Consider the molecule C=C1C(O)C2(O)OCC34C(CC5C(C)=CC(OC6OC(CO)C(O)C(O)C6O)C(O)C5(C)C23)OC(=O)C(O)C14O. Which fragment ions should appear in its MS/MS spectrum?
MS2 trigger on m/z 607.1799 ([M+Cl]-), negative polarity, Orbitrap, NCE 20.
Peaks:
125.025 = 80
463.200 = 53
507.190 = 32
553.196 = 100
571.206 = 65
